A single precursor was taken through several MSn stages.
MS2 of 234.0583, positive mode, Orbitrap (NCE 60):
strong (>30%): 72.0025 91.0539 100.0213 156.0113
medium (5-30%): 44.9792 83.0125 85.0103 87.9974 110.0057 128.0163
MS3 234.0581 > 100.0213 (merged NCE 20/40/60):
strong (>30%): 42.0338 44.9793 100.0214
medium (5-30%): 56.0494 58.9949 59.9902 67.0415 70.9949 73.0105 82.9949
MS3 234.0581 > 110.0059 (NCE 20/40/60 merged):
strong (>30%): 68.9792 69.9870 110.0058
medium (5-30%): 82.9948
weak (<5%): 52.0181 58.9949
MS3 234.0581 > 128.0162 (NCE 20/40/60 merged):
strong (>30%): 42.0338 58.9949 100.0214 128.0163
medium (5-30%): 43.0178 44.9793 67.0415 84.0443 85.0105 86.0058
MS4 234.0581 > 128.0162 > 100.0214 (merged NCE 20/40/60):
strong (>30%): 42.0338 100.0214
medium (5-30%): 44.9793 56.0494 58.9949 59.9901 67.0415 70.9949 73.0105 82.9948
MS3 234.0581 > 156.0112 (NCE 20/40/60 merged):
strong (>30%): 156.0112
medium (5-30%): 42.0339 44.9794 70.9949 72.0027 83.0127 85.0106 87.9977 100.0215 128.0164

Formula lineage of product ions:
C12H12NO2S+ -(C8H6O2)-> C4H6NS+
C12H12NO2S+ -(C7H8O2)-> C5H4NS+
C12H12NO2S+ -(C7H6O)-> C5H6NOS+ -(CO)-> C4H6NS+
C12H12NO2S+ -(C6H6)-> C6H6NO2S+
What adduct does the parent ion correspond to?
[M+H]+
MolecularFormula:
C12H11NO2S
What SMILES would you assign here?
c1ccccc1Cc1nc(C)c(C(=O)O)s1
